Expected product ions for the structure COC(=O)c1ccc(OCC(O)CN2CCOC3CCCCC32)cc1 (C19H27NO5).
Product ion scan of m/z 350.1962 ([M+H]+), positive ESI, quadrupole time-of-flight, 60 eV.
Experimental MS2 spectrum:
INTENSE	77.0387 [C6H5+] 79.0544 [C6H7+] 81.0700 [C6H9+] 91.0548 [C7H7+] 103.0181 [C7H3O+] 110.0969 [C7H12N+] 120.0211 [C7H4O2+] 124.1125 [C8H14N+] 135.0447 [C8H7O2+] 154.1232 [C9H16NO+]
MODERATE	75.0227 [C6H3+] 82.0650 [C5H8N+] 100.0759 [C5H10NO+] 105.0338 [C7H5O+] 105.0705 [C8H9+] 119.0133 [C7H3O2+] 121.0282 [C7H5O2+] 131.0496 [C9H7O+] 132.0564 [C9H8O+] 163.0511
CCS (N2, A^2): 188.2
